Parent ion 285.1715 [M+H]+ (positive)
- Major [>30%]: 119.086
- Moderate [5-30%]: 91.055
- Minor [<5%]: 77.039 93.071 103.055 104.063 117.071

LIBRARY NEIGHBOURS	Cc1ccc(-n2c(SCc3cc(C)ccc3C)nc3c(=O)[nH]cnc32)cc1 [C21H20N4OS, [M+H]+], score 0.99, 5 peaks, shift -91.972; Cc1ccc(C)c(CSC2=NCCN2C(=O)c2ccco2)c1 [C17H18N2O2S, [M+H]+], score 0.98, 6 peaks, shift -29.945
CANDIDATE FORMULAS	C16H20N4O (+1.8 ppm), C11H20F4N4 (+6.4 ppm), C11H26FN2O3P (-8.0 ppm), C10H25ClN4O3 (+9.5 ppm); 16 CHNOPSFCl formulas within 10 ppm
FORMULA	C16H20N4O
PRECURSOR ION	C16H21N4O+
GROUPS	amide; benzene ring
SMILES	Cc1ccc(CN(C(=O)c2n[nH]nc2C)C2CC2)cc1C
INSTRUMENT	Bruker timsTOF Pro 2
COLLISION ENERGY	40 eV
CCS	168.4
